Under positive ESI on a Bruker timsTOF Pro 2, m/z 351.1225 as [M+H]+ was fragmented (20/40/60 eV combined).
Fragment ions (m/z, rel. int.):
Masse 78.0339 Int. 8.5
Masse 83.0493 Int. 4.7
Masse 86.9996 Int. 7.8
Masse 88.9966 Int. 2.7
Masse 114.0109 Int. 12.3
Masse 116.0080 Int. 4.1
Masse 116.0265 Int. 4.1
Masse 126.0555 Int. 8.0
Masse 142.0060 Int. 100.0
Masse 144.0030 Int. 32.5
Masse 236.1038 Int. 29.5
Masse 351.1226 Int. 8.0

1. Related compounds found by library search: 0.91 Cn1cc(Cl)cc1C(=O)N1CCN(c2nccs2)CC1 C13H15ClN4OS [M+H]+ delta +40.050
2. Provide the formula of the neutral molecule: C16H19ClN4O3
3. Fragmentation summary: 236.1038 C11H14N3O3+; 142.0060 C6H5ClNO+; 126.0555 C6H8NO2+; 116.0265 C5H7ClN+; 114.0109 C5H5ClN+; 83.0493 C5H7O+; 78.0339 C5H4N+
4. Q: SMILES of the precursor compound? Cn1cc(Cl)cc1C(=O)NCC1CCOC1c1nc(C2CC2)no1
